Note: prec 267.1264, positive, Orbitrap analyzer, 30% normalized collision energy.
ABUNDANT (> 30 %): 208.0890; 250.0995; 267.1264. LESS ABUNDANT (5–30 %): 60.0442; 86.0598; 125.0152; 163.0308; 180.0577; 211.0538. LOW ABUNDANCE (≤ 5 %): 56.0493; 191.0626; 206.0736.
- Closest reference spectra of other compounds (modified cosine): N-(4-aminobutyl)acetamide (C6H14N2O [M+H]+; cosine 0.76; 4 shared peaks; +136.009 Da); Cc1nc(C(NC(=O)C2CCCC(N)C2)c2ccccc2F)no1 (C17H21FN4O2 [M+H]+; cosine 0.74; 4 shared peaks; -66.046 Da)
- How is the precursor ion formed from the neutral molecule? [M+H]+
- Candidate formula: C14H19ClN2O
- Precursor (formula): C14H20ClN2O+
- Inferred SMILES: N(C(C)=O)C1CCNC(Cc2ccc(Cl)cc2)C1
